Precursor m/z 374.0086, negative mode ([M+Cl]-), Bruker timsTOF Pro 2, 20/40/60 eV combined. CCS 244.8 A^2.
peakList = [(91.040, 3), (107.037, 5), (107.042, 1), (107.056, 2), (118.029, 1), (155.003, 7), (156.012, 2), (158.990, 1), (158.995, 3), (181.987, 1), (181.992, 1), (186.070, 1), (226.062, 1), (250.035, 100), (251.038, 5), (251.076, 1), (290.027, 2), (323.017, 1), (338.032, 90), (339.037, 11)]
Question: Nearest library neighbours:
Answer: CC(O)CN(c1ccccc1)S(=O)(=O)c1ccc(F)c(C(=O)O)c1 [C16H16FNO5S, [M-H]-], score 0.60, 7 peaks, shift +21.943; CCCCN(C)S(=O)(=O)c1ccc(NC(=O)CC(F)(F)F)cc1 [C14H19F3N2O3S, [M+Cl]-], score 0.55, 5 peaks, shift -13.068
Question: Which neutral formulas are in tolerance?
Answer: C15H14FNO3S2 (-2.1 ppm), C9H14Cl2F3N3O3 (+8.2 ppm), C9H16F3NO5S2 (-8.9 ppm); 101 CHNOPSFCl formulas within 10 ppm
Question: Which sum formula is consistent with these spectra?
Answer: C15H14FNO3S2
Question: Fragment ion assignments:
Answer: 338.032 C15H13FNO3S2-; 250.035 C12H9FNO2S-
Question: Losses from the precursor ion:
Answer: ClH (hydrogen chloride) to 338.032
Question: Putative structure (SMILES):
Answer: CSCC(=O)Nc1ccc(S(=O)(=O)c2ccc(F)cc2)cc1
Question: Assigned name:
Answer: N-[4-(4-fluorobenzenesulfonyl)phenyl]-2-(methylsulfanyl)acetamide
